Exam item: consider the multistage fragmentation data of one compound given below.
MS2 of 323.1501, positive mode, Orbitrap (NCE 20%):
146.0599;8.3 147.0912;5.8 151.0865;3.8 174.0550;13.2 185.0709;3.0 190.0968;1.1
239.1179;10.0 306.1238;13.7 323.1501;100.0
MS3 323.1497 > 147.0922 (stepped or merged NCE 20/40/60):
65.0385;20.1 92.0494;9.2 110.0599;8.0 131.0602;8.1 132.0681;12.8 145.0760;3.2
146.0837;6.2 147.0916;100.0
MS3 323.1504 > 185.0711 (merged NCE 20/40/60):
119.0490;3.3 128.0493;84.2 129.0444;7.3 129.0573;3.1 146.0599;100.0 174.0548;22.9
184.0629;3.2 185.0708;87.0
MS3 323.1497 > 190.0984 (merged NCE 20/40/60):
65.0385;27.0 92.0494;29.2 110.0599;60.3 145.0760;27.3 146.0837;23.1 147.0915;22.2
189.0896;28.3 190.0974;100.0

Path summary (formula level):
C18H19N4O2+ -(C7H10N2O)-> C11H9N2O+
{"adduct": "[M+H]+", "formula": "C18H18N4O2", "smiles": "Nc1cc(C2CCN(C(=O)c3nccc4ccccc34)CC2)no1", "name": "3-[1-(ISOQUINOLINE-1-CARBONYL)PIPERIDIN-4-YL]-1,2-OXAZOL-5-AMINE"}
